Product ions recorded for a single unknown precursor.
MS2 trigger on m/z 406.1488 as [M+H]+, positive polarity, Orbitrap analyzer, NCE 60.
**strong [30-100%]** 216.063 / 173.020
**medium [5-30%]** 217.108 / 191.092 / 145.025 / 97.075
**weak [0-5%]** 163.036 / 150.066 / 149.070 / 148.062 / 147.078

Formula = C19H18F3N5O2
Smiles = C(F)(F)(F)c1cccc(C(=O)NCCn2nc(-n3nc(C)cc3C)ccc2=O)c1
